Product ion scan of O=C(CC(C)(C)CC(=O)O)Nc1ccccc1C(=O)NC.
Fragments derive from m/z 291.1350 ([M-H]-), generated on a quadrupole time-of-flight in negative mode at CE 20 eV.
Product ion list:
data = [(291.135,80,"C15H19N2O4-"),(273.124,60,"C15H17N2O3-"),(247.145,8,"C14H19N2O2-"),(229.134,10,"C14H17N2O-"),(173.072,13,"C10H9N2O-"),(149.072,100,"C8H9N2O-"),(141.056,9,"C7H9O3-"),(97.065,5,"C6H9O-"),(92.050,5,"C6H6N-")]
Ion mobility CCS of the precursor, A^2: 168.2
